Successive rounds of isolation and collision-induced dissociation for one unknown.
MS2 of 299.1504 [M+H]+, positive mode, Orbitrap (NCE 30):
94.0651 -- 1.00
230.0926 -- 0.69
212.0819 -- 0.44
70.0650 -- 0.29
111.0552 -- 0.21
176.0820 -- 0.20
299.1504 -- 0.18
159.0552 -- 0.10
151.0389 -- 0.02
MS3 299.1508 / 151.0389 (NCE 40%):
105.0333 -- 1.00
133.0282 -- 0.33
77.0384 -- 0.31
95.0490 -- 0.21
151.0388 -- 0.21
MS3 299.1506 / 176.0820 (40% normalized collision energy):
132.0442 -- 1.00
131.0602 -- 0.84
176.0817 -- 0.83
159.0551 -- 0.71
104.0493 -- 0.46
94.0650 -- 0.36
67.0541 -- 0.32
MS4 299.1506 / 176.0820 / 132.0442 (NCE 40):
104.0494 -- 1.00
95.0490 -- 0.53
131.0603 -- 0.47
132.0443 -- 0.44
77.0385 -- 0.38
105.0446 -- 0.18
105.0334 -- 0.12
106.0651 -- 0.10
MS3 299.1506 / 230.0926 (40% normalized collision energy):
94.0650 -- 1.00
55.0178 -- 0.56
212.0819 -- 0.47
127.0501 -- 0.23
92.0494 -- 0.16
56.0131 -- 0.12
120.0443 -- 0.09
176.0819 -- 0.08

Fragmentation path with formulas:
C16H19N4O2+, minus C7H9NO gives C9H10N3O+, minus CH4N2 gives C8H6NO+
C16H19N4O2+, minus C4H7N gives C12H12N3O2+
Question: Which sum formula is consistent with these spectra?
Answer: C16H18N4O2
Question: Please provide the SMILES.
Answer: O=C(Cc1noc(C2CC23CCNC3)n1)Nc1ccccc1
